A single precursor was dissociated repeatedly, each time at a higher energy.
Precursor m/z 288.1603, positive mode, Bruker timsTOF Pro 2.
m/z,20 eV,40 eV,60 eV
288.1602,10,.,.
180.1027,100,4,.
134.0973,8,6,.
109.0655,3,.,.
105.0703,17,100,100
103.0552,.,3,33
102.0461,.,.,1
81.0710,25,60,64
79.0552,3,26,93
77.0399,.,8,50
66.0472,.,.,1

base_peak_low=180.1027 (C10H14NO2+); base_peak_high=105.0703 (C8H9+)
1. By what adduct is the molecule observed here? [M+H]+
2. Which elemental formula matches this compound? C17H21NO3
3. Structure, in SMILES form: O=C(O)CN(CCc1ccccc1)C(=O)C1CC=CCC1
